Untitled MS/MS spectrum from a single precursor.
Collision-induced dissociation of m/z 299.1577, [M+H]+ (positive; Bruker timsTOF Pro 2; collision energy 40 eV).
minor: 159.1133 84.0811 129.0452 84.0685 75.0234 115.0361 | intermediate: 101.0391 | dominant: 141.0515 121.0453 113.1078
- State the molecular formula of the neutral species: C15H20F2N2O2
- Detected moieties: carboxylic acid; tertiary amine; benzene ring; piperazine; aryl fluoride
- Give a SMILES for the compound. CC(C(=O)O)N1CCN(C(C)c2ccc(F)cc2F)CC1
- Which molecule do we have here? 2-{4-[1-(2,4-difluorophenyl)ethyl]piperazin-1-yl}propanoic acid
